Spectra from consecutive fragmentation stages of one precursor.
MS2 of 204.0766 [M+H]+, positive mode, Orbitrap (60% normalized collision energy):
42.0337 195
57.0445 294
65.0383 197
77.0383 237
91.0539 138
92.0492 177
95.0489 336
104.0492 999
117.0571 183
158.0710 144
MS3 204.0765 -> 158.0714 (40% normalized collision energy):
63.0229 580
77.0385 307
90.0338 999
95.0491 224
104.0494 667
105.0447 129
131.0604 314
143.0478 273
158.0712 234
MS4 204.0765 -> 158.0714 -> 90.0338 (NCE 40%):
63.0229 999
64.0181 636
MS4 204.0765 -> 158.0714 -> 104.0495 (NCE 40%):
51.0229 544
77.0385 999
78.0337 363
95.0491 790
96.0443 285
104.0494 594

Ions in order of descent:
C10H10N3O2+ -(CH2O2)-> C9H8N3+ -(C2H2N2)-> C7H6N+
Suggest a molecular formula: C10H9N3O2
Any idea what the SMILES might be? Cn1cnc(-c2ccc(C(=O)O)cc2)n1
